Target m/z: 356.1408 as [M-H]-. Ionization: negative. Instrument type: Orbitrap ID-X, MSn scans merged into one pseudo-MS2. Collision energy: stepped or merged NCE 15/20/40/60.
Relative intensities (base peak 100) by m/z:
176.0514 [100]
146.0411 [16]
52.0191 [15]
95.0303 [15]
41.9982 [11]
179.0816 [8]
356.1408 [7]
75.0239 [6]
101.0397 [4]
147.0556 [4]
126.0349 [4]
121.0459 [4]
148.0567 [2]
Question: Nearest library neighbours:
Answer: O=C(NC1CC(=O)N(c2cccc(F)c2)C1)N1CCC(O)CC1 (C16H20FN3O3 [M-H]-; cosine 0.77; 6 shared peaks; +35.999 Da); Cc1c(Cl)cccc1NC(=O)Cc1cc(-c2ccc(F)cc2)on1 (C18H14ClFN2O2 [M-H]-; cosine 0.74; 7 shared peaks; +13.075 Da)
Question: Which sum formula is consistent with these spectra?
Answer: C19H20FN3O3
Question: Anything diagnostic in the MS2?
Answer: 41.9982 = cyanate
Question: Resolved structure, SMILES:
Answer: COc1ccccc1CNC(=O)NC1CC(=O)N(c2cccc(F)c2)C1
